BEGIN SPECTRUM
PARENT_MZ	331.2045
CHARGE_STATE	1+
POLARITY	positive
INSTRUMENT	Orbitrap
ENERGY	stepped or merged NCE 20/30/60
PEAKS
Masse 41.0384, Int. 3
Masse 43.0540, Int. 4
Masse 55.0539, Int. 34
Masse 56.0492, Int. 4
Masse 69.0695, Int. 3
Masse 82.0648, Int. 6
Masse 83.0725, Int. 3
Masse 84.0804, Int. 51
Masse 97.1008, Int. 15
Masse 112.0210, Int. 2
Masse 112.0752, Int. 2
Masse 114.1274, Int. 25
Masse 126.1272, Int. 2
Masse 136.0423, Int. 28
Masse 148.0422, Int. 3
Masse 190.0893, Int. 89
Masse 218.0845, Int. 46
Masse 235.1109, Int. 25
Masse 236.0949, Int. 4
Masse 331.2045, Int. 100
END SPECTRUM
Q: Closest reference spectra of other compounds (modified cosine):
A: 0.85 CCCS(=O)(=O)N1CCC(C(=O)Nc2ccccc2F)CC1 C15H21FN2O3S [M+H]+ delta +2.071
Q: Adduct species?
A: [M+H]+
Q: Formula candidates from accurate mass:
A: C17H23FN6 (+1.2 ppm), C16H30N2O3S (-1.5 ppm), C9H27FN8O2S (+3.2 ppm), C24H26O (-3.5 ppm), C17H31O4P (+3.7 ppm); 11 CHNOPSFCl formulas within 5 ppm
Q: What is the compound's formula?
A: C16H30N2O3S
Q: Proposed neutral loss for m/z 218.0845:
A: C7H15N
Q: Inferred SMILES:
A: CCCS(=O)(=O)N1CCC(C(=O)NC2CCCCC2C)CC1
